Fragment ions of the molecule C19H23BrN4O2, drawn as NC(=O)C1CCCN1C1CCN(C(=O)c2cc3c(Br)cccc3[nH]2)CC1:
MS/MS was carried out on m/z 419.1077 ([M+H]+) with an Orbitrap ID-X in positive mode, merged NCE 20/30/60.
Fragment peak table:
(419.108,335), (374.086,135), (221.955,952), (207.976,705), (198.160,105), (193.960,79), (115.086,96), (110.096,999), (110.060,171), (84.081,166), (70.065,228), (67.054,114)
